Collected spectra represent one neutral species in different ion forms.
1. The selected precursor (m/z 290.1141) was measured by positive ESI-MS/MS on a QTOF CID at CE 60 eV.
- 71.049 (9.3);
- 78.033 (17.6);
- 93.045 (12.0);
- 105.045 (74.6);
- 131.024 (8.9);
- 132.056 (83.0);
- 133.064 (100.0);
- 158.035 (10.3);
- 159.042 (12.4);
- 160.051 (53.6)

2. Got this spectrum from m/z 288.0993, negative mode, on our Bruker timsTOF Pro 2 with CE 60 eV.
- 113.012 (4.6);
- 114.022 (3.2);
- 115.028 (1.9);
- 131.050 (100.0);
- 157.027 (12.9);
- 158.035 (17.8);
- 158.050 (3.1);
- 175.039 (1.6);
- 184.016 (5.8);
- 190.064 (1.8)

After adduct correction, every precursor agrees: 289.1068 from 290.1141 as [M+H]+; 289.1066 from 288.0993 as [M-H]-.
formula	C14H15N3O4
fragments	from the [M-H]- precursor, 184.016 C9H2N3O2-; 158.050 C9H6N2O-; 158.035 C8H4N3O-; 114.022 C7H2N2-
smiles	COC(=O)c1cnn2ccc(NC(=O)C3CCCO3)cc12
name	methyl 5-[(2R)-oxolane-2-amido]pyrazolo[1,5-a]pyridine-3-carboxylate
